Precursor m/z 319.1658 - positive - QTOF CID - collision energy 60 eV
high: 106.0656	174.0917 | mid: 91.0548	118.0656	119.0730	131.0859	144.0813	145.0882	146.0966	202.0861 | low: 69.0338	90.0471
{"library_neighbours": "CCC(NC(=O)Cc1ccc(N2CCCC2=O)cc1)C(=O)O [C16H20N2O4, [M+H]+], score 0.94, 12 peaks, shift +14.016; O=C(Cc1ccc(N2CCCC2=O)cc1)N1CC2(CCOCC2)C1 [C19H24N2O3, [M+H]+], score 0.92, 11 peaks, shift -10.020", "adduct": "[M+H]+", "candidate_formulas": "C17H22N2O4 (+1.8 ppm), C20H21F3 (-3.2 ppm), C15H27O5P (-3.4 ppm), C11H24F2N2O6 (-5.4 ppm); 33 CHNOPSFCl formulas within 10 ppm", "formula": "C17H22N2O4", "fragments": "174.0917 C11H12NO+; 146.0966 C10H12N+; 144.0813 C10H10N+; 131.0859 C10H11+; 119.0730 C8H9N+; 118.0656 C8H8N+; 106.0656 C7H8N+; 91.0548 C7H7+", "rdbe": "8", "smiles": "CCN(CCC(=O)O)C(=O)Cc1ccc(N2CCCC2=O)cc1"}
